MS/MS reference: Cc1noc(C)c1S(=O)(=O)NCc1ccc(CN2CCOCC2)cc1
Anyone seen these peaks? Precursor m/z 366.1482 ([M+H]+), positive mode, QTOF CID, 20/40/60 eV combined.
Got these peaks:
above 30% of base peak: 91.0545	366.1492	118.0655. 5-30%: 279.0803. below 5%: 86.0602.
CCS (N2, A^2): 174.2
